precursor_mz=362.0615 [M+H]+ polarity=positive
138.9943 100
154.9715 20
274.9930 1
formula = C18H16ClNO3S
smiles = O1CCN(C(=S)c2ccccc2OC(=O)c2ccc(Cl)cc2)CC1
instrument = Orbitrap ID-X
collision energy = NCE 30%
